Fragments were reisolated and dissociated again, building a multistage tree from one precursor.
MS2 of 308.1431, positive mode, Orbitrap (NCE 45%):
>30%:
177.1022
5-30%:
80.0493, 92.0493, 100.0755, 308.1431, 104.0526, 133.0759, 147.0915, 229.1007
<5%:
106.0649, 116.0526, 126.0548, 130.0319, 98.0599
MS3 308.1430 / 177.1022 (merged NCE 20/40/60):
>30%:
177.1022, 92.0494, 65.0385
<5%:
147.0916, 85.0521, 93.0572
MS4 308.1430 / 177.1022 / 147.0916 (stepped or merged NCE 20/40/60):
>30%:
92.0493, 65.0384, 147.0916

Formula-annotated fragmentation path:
C15H22N3O2S+, minus C5H9NOS gives C10H13N2O+, minus CH2O gives C9H11N2+
adduct: [M+H]+
formula: C15H21N3O2S
smiles: C(c1ccncc1)N1CCOC(C(=O)N2CCSCC2)C1
